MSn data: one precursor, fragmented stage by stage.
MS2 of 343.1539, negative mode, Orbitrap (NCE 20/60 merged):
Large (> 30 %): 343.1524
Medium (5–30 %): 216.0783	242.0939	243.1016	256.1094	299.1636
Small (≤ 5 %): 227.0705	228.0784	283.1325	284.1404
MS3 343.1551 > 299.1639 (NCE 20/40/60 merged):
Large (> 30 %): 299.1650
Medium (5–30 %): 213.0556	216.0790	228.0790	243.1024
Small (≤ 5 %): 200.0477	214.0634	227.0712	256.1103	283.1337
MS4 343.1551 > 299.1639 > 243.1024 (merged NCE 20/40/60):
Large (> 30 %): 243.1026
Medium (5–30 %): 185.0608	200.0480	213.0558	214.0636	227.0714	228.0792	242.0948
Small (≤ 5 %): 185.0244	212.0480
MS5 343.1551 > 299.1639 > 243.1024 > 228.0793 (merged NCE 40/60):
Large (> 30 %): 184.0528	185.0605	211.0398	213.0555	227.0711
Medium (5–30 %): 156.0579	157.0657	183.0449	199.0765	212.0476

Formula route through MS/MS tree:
C20H23O5- -(CO2)-> C19H23O3- -(C4H8)-> C15H15O3- -(CH3)-> C14H12O3-
Which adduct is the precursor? [M-H]-
Which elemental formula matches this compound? C20H24O5
Enter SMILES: CC(C)c1cc2c(c(O)c1O)C13CCCC(C)(C)C1C(OC3=O)C2=O
Annotated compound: Galdosol
Name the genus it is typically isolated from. Salvia
